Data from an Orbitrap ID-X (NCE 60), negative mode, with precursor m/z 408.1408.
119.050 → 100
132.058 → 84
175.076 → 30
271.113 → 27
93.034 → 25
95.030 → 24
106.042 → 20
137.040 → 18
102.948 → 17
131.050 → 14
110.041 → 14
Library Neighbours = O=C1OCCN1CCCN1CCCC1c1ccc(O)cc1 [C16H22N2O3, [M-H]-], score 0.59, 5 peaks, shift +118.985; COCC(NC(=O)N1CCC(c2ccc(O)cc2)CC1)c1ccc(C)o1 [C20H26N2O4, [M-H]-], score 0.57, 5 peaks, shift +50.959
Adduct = [M-H]-
Formula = C24H21F2NO3
Fragments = 175.076 C11H11O2-, 137.040 C8H6FO-, 132.058 C9H8O-, 131.050 C9H7O-, 119.050 C8H7O-, 106.042 C7H6O-, 95.030 C6H4F-, 93.034 C6H5O-
Class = Lactams / Beta lactams
Smiles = O=C1C(CCC(O)c2ccc(F)cc2)C(c2ccc(O)cc2)N1c1ccc(F)cc1
Name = Ezetimibe
